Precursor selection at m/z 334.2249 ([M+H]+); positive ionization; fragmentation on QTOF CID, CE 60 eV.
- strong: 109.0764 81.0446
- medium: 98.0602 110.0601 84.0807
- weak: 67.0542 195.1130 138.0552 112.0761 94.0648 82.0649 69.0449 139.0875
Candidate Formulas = C16H32ClN3O2 (-2.0 ppm), C17H27N5O2 (+3.4 ppm), C12H28ClN9 (+6.0 ppm), C14H31N5O2S (-6.7 ppm), C12H25F2N9 (-7.4 ppm); 12 CHNOPSFCl formulas within 10 ppm
Formula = C17H27N5O2
Fragments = 195.1130 C10H15N2O2+; 138.0552 C7H8NO2+; 110.0601 C6H8NO+; 109.0764 C6H9N2+; 98.0602 C5H8NO+; 84.0807 C5H10N+; 81.0446 C4H5N2+; 67.0542 C5H7+
Smiles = N(CCCn1cccn1)C(=O)C1CCN(C(=O)N2CCCC2)CC1
